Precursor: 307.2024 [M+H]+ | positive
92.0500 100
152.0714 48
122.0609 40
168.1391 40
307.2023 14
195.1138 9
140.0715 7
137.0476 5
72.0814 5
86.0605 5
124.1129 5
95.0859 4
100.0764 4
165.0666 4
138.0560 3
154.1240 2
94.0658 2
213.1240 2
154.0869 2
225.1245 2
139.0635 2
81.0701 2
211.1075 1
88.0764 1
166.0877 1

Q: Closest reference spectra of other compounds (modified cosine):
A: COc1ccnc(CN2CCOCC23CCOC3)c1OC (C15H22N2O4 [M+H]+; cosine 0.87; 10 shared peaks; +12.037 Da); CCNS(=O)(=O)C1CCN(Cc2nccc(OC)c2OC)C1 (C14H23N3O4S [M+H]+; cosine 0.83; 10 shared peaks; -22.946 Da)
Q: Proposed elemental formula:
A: C17H26N2O3
Q: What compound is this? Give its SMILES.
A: COc1ccnc(CN2CCOCC3(CCCC3)C2)c1OC
Q: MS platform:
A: Bruker timsTOF Pro 2
Q: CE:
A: 40 eV
Q: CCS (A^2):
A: 172.1
